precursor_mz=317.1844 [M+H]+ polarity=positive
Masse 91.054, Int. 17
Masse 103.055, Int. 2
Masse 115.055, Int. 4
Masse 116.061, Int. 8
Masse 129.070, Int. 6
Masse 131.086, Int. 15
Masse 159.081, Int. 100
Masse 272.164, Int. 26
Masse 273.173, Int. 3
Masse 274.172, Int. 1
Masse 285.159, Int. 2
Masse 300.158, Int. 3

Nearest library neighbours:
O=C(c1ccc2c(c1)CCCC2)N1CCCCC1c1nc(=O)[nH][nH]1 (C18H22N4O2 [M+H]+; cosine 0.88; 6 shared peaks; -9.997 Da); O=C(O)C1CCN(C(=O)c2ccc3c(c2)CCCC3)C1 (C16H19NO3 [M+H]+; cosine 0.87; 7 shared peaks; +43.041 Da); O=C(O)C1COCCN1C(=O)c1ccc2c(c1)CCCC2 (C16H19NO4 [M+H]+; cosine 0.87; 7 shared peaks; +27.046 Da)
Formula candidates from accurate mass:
C11H21FN8O2 (-0.1 ppm), C14H28F3O2P (-2.5 ppm), C18H24N2O3 (-5.0 ppm), C13H27F3N2OS (-7.9 ppm); 24 CHNOPSFCl formulas within 10 ppm
Predicted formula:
C18H24N2O3
What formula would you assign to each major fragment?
273.173 C17H23NO2+; 272.164 C17H22NO2+; 159.081 C11H11O+; 131.086 C10H11+; 129.070 C10H9+; 116.061 C9H8+; 115.055 C9H7+; 91.054 C7H7+
Observed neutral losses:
CH3NO (formamide (or NH3 + CO)) to 272.164
Assigned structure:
COCC1(C(N)=O)CCCN1C(=O)c1ccc2c(c1)CCCC2
Instrument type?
Bruker timsTOF Pro 2
CE:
stepped 20/40/60 eV
Collision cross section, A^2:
177.9
